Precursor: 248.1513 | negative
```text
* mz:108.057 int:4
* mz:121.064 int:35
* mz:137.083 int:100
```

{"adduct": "[M-H]-", "neutral_mass": "249.1590", "candidate_formulas": "C12H19N5O (-1.5 ppm), C11H23NO5 (+3.8 ppm), C9H20FN5O2 (-6.1 ppm), C10H24N3O2P (-8.2 ppm), C11H24ClN3O (-8.9 ppm); 7 CHNOPSFCl formulas within 10 ppm", "formula": "C12H19N5O", "fragments": "137.083 C6H9N4-, 108.057 C5H6N3-", "name": "1-[(3-cyclopropyl-1H-1,2,4-triazol-5-yl)methyl]-3-[(1S)-2,2-dimethylcyclopropyl]urea", "smiles": "CC1(C)CC1NC(=O)NCc1nc(C2CC2)n[nH]1", "instrument": "Bruker timsTOF Pro 2", "collision_energy": "40 eV", "ccs": "162.4"}
